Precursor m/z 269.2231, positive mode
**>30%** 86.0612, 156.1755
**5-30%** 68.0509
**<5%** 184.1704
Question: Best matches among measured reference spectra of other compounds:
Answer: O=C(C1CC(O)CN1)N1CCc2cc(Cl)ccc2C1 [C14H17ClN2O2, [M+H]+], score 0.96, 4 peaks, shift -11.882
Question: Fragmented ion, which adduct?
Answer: [M+H]+
Question: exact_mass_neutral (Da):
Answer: 268.2151
Question: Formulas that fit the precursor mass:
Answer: C15H28N2O2 (+2.8 ppm), C8H25FN8O (+8.5 ppm)
Question: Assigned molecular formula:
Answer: C15H28N2O2
Question: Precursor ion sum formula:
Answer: C15H29N2O2+
Question: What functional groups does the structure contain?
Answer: amide; alcohol; secondary amine; piperidine; pyrrolidine
Question: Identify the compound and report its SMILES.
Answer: CC(C)CCC1CCN(C(=O)C2CC(O)CN2)CC1
Question: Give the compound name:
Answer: 5-[4-(3-methylbutyl)piperidine-1-carbonyl]pyrrolidin-3-ol
Question: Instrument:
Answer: Bruker timsTOF Pro 2
Question: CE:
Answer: 40 eV
Question: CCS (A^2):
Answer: 175.8
